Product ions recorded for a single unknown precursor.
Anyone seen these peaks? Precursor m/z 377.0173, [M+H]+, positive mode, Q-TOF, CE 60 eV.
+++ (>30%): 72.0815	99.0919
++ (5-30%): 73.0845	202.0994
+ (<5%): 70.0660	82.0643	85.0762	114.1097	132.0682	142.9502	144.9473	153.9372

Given [M+H]+, one obtains M = 377.0173 - 1.0073 = 376.0100 Da.
The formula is C13H17BrN2O4S (+2.1 ppm, RDBE 6).
Breaking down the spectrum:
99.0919 C5H11N2+, loss of C8H7BrO4S
85.0762 C4H9N2+, loss of C9H9BrO4S
72.0815 C4H10N+, loss of C9H8BrNO4S
70.0660 C4H8N+, loss of C9H10BrNO4S
Spectrum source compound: C(=O)(O)c1ccc(S(=O)(=O)N2CCN(CC)CC2)c(Br)c1, C13H17BrN2O4S.
